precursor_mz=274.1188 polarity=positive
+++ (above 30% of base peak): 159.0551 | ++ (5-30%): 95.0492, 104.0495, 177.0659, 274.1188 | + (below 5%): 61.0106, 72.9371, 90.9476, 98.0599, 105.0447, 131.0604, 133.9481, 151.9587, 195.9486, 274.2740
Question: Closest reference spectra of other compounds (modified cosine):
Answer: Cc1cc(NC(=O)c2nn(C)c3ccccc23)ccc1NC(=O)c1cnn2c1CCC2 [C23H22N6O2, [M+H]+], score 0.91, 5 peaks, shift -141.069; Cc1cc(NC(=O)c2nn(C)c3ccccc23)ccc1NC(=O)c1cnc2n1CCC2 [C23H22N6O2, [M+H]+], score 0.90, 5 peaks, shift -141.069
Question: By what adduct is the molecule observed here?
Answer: [M+H]+
Question: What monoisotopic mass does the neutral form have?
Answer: 273.1113
Question: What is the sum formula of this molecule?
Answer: C14H15N3O3
Question: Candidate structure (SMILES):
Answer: Cn1nc(C(=O)N2CCC(C(=O)O)C2)c2ccccc21
Question: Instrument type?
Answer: Orbitrap ID-X
Question: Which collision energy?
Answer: stepped or merged NCE 20/30/60
